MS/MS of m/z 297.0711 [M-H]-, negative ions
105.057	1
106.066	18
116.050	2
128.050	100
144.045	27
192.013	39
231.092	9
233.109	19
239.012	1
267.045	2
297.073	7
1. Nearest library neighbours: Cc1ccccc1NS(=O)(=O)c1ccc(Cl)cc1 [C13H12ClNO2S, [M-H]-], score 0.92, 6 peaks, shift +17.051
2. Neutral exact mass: 298.0776
3. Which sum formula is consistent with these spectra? C16H14N2O2S
4. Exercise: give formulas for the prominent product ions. 192.013 C9H6NO2S-, 128.050 C9H6N-, 106.066 C7H8N-
5. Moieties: aniline nitrogen, sulfonamide, benzene ring, pyridine
6. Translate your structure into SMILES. Cc1ccccc1NS(=O)(=O)c1ccc2ncccc2c1
7. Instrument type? Bruker timsTOF Pro 2
8. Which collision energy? 40 eV
9. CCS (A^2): 167.9
